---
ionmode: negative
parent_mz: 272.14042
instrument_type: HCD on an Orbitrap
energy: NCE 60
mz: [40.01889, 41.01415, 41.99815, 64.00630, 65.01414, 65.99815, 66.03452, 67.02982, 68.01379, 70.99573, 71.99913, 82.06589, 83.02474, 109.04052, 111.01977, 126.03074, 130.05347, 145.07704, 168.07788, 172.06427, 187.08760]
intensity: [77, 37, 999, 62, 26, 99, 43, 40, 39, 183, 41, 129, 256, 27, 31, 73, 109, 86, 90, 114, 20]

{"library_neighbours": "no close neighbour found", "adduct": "[M-H]-", "candidate_formulas": "C15H19N3O2 (-0.1 ppm), C7H21ClFN7O (-1.2 ppm), C8H19N9S (-2.6 ppm); 8 CHNOPSFCl formulas within 5 ppm", "formula": "C15H19N3O2", "smiles": "CC(Nc1cc(=O)n(C(C)C)c(=O)[nH]1)c1ccccc1", "name": "Mavacamten"}
